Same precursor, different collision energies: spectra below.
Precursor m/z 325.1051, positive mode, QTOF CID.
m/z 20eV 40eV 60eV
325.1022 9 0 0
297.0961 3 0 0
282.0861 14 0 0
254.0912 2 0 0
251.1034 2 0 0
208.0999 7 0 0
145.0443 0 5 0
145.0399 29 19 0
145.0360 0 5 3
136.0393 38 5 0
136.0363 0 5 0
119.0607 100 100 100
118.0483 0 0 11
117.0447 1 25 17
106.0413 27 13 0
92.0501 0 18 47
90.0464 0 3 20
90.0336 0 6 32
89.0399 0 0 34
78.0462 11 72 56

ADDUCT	[M+H]+
FRAGMENTS	145.0399 C8H5N2O+, 136.0393 C7H6NO2+, 119.0607 C7H7N2+, 92.0501 C6H6N+, 90.0464 C7H6+, 90.0336 C6H4N+, 89.0399 C7H5+, 78.0462 C6H6+
FORMULA	C15H12N6O3
SMILES	O=C(NCc1ccc([N+](=O)[O-])cc1)c1cccc(-n2cnnn2)c1
